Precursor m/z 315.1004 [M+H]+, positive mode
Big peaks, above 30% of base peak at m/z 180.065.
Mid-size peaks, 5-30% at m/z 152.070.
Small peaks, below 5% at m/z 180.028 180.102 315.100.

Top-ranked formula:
C13H18N2O5S
Top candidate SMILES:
COc1cn(CC(=O)NC2CCS(=O)(=O)C2)c(C)cc1=O
MS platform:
Orbitrap ID-X
Collision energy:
NCE 30
